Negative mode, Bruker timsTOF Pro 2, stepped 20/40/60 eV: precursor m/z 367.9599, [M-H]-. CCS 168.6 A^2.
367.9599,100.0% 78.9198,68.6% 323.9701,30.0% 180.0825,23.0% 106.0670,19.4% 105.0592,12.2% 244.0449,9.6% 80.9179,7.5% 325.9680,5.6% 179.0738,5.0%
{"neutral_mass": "368.9670", "formula": "C14H12BrNO4S", "smiles": "Cc1ccc(NS(=O)(=O)c2ccccc2Br)c(C(=O)O)c1"}
